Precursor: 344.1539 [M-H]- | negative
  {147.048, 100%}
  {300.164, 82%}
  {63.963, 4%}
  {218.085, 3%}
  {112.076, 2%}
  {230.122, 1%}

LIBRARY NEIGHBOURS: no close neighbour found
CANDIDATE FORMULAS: C16H27NO5S (+0.5 ppm), C19H24ClN3O (+1.1 ppm), C13H25F2NO7 (+3.7 ppm), C12H27NO10 (-6.7 ppm), C12H23N7O3S (+8.3 ppm); 48 CHNOPSFCl formulas within 10 ppm
FORMULA: C16H27NO5S
NEUTRAL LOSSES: CO2 (carbon dioxide) to 300.164
RDBE: 4
SMILES: OC(=O)C(C)(C)C(=O)N1CCC(S(=O)(=O)C2CCCCC2)CC1
INSTRUMENT: Bruker timsTOF Pro 2
COLLISION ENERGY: 20/40/60 eV combined
CCS: 263.9
